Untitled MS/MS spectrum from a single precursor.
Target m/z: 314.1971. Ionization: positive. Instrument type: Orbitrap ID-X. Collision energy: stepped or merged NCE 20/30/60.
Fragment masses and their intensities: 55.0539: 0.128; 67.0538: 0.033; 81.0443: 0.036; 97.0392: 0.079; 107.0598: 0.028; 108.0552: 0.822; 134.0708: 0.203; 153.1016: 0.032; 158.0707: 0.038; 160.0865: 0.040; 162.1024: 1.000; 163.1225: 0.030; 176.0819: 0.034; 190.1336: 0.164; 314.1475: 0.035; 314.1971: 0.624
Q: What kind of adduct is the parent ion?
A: [M+H]+
Q: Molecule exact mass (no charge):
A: 313.1903
Q: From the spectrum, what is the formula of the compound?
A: C17H23N5O
Q: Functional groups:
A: aniline nitrogen; pyrrolidine
Q: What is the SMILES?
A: CC(C)(C)c1ccc(OCC2CCN(c3cnccn3)C2)nn1
